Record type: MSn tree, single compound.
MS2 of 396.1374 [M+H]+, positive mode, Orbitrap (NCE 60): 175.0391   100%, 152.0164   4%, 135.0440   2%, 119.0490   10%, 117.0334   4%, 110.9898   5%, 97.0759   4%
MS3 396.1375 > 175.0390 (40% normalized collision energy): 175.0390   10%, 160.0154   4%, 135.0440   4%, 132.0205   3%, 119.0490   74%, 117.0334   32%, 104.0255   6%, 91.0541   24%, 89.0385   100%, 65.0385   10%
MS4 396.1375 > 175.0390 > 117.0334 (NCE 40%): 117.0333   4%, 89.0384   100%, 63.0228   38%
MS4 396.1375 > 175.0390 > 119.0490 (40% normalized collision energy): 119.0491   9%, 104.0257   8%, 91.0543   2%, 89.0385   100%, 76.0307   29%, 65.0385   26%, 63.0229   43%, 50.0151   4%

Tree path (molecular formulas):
C21H22N3O3S+ -(C11H15N3S)-> C10H7O3+ -(C2H2O2)-> C8H5O+
C21H22N3O3S+ -(C11H15N3S)-> C10H7O3+ -(C2O2)-> C8H7O+
formula: C21H21N3O3S
smiles: COc1cccc2cc(C(=O)NCC(c3ccsc3)n3nc(C)cc3C)oc12
